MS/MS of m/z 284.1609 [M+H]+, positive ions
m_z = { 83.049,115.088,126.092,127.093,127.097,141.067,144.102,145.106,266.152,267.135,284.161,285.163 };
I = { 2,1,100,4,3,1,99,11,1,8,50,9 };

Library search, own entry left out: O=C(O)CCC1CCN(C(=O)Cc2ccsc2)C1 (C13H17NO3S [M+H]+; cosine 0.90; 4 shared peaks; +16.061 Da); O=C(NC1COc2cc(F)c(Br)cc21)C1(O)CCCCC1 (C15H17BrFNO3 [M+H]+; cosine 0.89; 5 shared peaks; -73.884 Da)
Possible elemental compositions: C13H21N3O4 (+1.5 ppm), C14H17N7 (-3.2 ppm), C16H20F3N (-4.1 ppm), C12H26ClNO4 (-5.0 ppm), C11H26FN3S2 (-5.6 ppm); 16 CHNOPSFCl formulas within 10 ppm
MolecularFormula: C13H21N3O4
Exercise: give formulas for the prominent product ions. 267.135 C13H19N2O4+, 144.102 C7H14NO2+, 126.092 C7H12NO+
Report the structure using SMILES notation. NC(=O)C1CC(NC(=O)N2CCCC(CC(=O)O)C2)C1
Which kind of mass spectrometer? Bruker timsTOF Pro 2
Which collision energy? 20 eV
Collision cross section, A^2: 168.5
